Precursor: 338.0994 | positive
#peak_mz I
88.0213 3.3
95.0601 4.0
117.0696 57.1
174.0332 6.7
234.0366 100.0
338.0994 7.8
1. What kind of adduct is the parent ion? [M+H]+
2. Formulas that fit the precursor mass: C15H19N3O2S2 (+0.8 ppm), C20H16FNOS (-4.6 ppm), C8H22ClFN5O2PS (+5.0 ppm); 44 CHNOPSFCl formulas within 5 ppm
3. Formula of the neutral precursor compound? C15H19N3O2S2
4. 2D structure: n1cn(C)cc1S(=O)(=O)N1CCSC(c2ccccc2)CC1
5. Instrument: Orbitrap ID-X
6. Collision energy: NCE 20%
